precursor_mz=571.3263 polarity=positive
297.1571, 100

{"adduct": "[2M+Na]+", "formula": "C16H22N2O2", "fragments": "297.1571 C16H22N2NaO2+", "rdbe": "7", "instrument": "Bruker timsTOF Pro 2", "collision_energy": "20/40/60 eV combined", "ccs": "237.8"}
